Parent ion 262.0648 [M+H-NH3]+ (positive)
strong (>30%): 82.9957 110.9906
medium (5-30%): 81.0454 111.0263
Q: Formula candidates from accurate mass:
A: C13H20Cl2O2 (+0.1 ppm), C12H14N4O2S (+1.2 ppm), C10H13F3N4S (+10.0 ppm); 37 CHNOPSFCl formulas within 10 ppm
Q: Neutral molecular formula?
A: C12H14N4O2S
Q: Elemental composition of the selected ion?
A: C12H12N3O2S+
Q: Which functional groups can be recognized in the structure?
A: amide; thiophene; pyrazole
Q: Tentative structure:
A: CC(Cn1cccn1)(NC(=O)c1ccsc1)C(N)=O
Q: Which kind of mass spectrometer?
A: Bruker timsTOF Pro 2
Q: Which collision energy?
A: 60 eV
Q: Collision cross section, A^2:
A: 160.2
